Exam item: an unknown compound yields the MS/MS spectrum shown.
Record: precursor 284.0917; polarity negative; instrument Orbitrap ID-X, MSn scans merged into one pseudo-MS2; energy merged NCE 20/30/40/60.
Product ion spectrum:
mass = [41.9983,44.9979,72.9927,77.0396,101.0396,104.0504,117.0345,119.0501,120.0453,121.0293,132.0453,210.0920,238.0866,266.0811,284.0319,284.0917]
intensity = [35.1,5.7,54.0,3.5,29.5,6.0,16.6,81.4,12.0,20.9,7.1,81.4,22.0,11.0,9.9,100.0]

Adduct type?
[M-H]-
Write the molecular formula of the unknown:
C16H15NO4
SMILES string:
O=C(NC(c1ccccc1)C(O)C(=O)O)c1ccccc1
